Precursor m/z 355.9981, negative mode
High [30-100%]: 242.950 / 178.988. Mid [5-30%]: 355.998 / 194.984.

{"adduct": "[M-H]-", "formula": "C12H11ClF3NO4S", "fragments": "242.950 C7H3ClF3O2S-, 178.988 C7H3ClF3-", "smiles": "O=C(O)C1CCCN1S(=O)(=O)c1cc(Cl)ccc1C(F)(F)F", "instrument": "Bruker timsTOF Pro 2", "collision_energy": "20/40/60 eV combined", "ccs": "167.2"}
